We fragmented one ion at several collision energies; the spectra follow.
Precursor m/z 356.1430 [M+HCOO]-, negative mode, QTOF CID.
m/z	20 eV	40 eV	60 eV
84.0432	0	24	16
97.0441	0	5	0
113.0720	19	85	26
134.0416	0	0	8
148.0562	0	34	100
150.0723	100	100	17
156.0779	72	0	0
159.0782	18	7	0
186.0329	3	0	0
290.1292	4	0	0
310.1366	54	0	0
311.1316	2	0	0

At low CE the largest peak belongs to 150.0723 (C9H9FN-); by high CE, 148.0562 (C9H7FN-) is largest.
formula: C15H19F2N3O2
smiles: CC(=O)NC1CN(C(=O)NCC(C)c2ccc(F)cc2F)C1
name: N-[2-(2,4-difluorophenyl)propyl]-3-acetamidoazetidine-1-carboxamide
